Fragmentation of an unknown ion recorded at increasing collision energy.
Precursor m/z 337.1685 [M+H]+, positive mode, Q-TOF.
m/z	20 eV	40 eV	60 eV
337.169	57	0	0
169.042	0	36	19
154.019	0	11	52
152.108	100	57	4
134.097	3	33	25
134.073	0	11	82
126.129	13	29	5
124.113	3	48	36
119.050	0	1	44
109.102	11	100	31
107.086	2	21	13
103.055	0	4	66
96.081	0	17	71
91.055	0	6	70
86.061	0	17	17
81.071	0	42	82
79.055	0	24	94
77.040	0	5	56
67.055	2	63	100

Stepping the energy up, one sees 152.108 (C9H14NO+) lose its lead to 67.055 (C5H7+).
{"formula": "C18H25ClN2O2", "smiles": "COc1cc(CCNC(=O)N2CCCC3(CCC3)C2)ccc1Cl", "name": "N-[2-(4-chloro-3-methoxyphenyl)ethyl]-6-azaspiro[3.5]nonane-6-carboxamide"}
